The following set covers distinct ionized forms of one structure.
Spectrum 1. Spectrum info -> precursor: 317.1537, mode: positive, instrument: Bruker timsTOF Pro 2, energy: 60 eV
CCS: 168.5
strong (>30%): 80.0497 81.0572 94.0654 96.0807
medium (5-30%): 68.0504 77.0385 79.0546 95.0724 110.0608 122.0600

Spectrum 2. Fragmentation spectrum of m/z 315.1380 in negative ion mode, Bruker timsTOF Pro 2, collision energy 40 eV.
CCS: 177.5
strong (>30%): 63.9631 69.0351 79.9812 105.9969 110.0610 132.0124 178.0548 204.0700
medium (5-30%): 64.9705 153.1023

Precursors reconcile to 316.1464 from 317.1537 as [M+H]+; 316.1453 from 315.1380 as [M-H]-.
Question: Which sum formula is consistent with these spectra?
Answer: C14H24N2O4S
Question: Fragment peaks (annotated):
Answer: from the [M+H]+ precursor, 96.0807 C6H10N+, 95.0724 C6H9N+, 94.0654 C6H8N+, 81.0572 C5H7N+, 80.0497 C5H6N+
Question: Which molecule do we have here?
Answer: 2-(cyclopropylmethoxy)-N-[1-(3,5-dimethyl-1,2-oxazol-4-yl)propan-2-yl]ethane-1-sulfonamide
Question: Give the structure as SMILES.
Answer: Cc1noc(C)c1CC(C)NS(=O)(=O)CCOCC1CC1
